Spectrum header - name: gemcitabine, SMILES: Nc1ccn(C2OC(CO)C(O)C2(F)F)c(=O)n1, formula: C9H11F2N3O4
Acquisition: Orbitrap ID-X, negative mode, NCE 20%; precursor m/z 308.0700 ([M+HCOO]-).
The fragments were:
262.0635 (81), 242.0574 (17), 222.0509 (18), 219.0580 (48), 194.0566 (5), 192.0403 (6), 179.0457 (7), 149.0351 (8), 129.0266 (12), 111.0083 (6), 110.0355 (100), 44.9977 (25), 41.9982 (5)
